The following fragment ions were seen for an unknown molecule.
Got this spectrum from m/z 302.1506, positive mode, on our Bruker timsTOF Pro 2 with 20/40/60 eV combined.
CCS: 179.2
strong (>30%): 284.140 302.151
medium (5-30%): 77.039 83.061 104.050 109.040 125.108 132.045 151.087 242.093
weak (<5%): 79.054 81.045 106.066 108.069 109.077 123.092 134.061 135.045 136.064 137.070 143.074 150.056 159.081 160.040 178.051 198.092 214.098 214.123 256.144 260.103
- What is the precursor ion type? [M+H]+
- Based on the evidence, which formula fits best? C16H19N3O3
- Proposed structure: C(=O)(Nc1ccc(C)c(C(=O)O)c1)c1cc(C(C)C)nn1C
